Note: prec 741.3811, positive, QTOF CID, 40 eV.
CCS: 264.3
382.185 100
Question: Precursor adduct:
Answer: [2M+Na]+
Question: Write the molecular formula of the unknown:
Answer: C18H25N5O3
